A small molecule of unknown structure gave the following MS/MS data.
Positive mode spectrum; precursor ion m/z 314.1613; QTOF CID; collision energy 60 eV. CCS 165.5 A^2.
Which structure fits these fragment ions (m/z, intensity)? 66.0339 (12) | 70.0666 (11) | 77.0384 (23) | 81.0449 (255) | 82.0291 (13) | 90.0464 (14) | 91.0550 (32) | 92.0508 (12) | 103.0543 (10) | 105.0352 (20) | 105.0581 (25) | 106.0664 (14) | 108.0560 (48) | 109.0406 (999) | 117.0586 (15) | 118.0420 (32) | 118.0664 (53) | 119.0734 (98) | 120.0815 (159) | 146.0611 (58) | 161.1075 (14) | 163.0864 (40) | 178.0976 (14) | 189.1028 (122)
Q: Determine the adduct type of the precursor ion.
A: [M+H]+
Q: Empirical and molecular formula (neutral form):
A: C16H19N5O2
Q: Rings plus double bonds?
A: 10
Q: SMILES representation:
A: Cc1nc(C(=O)N2CCN(c3ccc(C(N)=O)cc3)CC2)c[nH]1
Q: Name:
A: 4-[4-(2-methyl-1H-imidazole-4-carbonyl)piperazin-1-yl]benzamide
